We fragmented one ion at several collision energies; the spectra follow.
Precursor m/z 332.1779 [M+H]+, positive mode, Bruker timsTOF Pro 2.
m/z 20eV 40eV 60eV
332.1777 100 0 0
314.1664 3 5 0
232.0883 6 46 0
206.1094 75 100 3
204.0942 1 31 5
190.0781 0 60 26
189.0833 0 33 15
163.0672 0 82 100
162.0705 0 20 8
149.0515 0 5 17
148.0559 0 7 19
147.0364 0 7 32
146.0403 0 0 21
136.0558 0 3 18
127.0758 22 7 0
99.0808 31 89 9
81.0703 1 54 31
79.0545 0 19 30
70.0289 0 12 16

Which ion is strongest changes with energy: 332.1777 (C18H23FN3O2+) at the low end, 163.0672 (C9H8FN2+) at the high end.
{"fragments": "232.0883 C12H11FN3O+; 206.1094 C11H13FN3+; 204.0942 C11H11FN3+; 190.0781 C10H9FN3+; 189.0833 C11H10FN2+; 163.0672 C9H8FN2+; 162.0705 C10H9FN+; 149.0515 C8H6FN2+", "formula": "C18H22FN3O2", "name": "2-fluoro-6-{4-[(2S,3S)-2-methyloxane-3-carbonyl]piperazin-1-yl}benzonitrile", "smiles": "c1(F)cccc(N2CCN(C(=O)C3CCCOC3C)CC2)c1C#N"}
